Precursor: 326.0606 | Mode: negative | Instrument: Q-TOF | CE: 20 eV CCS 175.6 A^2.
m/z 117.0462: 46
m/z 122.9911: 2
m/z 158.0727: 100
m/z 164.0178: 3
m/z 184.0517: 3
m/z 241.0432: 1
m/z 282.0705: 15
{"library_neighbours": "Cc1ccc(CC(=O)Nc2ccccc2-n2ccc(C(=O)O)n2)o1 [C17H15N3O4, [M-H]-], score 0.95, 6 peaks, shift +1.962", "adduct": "[M-H]-", "neutral_mass": "327.0678", "formula": "C16H13N3O3S", "precursor_ion": "C16H12N3O3S-", "fragments": "282.0705 C15H12N3OS-; 158.0727 C9H8N3-", "smiles": "O=C(Cc1cccs1)Nc1ccccc1-n1ccc(C(=O)O)n1"}
